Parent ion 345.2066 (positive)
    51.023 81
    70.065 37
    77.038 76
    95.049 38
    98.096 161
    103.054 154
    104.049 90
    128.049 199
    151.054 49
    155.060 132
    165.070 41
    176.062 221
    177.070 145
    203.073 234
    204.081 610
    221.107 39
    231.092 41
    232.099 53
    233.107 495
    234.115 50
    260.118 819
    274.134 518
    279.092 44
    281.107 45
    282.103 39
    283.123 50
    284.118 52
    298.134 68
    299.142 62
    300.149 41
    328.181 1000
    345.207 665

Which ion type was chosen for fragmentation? [M+H]+. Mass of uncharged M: 344.2001. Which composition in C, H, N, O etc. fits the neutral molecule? C22H24N4. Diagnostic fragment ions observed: 77.038 = phenyl. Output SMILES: NCC1CCN(c2cnc(-c3ccccc3)c(-c3ccccc3)n2)CC1. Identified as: 1-(5,6-DIPHENYL-2-PYRAZINYL)-4-PIPERIDINEMETHANAMINE. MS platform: Orbitrap ID-X, MSn scans merged into one pseudo-MS2. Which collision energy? NCE 20/40/45/60 merged.
